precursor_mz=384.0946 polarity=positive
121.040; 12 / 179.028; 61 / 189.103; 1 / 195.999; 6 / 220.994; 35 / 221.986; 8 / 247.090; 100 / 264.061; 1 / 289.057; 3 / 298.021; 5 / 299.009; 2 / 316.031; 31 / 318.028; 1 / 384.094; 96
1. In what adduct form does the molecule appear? [M+H]+
2. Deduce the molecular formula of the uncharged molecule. C20H18ClN3OS
3. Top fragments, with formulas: 316.031 C15H11ClN3OS+, 220.994 C10H6ClN2S+, 121.040 C6H5N2O+
4. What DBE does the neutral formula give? 13
5. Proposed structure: O=C(c1cnc(-c2ccccc2Cl)s1)N(c1ccccn1)C1CCCC1
6. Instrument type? Bruker timsTOF Pro 2
7. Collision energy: 20 eV
